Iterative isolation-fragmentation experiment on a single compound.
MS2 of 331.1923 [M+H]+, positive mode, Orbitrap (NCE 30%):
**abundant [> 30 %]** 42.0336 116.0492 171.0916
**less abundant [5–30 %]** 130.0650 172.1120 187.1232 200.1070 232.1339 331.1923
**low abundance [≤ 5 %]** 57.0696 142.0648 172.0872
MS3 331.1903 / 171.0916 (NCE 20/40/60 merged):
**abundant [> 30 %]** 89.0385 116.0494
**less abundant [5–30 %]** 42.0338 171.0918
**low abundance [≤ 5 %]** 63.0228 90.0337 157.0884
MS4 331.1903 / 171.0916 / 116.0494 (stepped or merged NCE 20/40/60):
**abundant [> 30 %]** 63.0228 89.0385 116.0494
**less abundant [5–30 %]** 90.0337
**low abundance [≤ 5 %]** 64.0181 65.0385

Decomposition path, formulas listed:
C21H23N4+, minus C10H12N2 gives C11H11N2+, minus C3H5N gives C8H6N+
{"formula": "C21H22N4", "smiles": "c1(CN2CC(n3c(C(C)C)nc4ccccc43)C2)cccc(C#N)c1"}
